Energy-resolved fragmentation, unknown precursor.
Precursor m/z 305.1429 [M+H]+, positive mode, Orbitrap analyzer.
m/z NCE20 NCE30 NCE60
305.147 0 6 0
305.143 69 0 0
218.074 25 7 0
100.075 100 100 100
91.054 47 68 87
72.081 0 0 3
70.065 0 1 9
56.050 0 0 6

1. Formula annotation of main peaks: 218.074 C11H12N3S+, 100.075 C5H10NO+, 91.054 C7H7+
2. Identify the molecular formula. C15H20N4OS
3. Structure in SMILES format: Cn1c(CN2CCOCC2)nnc1SCc1ccccc1
